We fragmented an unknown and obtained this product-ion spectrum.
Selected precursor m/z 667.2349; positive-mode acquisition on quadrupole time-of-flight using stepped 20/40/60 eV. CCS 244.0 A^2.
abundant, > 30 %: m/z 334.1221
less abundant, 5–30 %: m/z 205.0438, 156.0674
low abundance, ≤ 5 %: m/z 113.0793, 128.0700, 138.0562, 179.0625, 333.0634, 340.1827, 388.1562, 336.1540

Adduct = [2M+H]+
Formula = C16H19N3O3S
Smiles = Cc1cc(C(=O)N2CCC(C(=O)O)CC2)c(C)n1-c1nccs1
